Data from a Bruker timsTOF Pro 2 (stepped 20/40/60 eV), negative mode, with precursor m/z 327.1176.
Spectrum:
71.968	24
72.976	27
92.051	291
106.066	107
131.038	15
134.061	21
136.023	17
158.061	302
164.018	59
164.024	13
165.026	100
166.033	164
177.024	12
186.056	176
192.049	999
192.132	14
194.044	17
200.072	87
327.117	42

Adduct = [M-H]-
Neutral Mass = 328.1245
Candidate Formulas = C18H20N2O2S (+1.0 ppm), C11H17FN8OS (+5.7 ppm), C14H20N2O7 (-6.6 ppm), C9H19F2N6O3P (+7.5 ppm); 58 CHNOPSFCl formulas within 10 ppm
Formula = C18H20N2O2S
Fragments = 192.049 C10H10NOS-; 166.033 C8H8NOS-; 92.051 C6H6N-
Rdbe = 10
Smiles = Cc1ccccc1NC(=O)C(C)SCC(=O)Nc1ccccc1
